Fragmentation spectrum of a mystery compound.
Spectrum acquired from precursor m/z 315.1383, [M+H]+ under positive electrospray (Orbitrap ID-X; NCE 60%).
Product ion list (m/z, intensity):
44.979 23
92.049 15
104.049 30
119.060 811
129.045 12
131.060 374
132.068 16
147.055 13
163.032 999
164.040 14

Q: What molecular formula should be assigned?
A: C15H18N6S
Q: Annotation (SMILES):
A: c1ccc2[nH]c(CSc3nnnn3C3CCCCC3)nc2c1
Q: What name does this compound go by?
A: 2-[(1-cyclohexyltetrazol-5-yl)sulfanylmethyl]-1H-benzimidazole
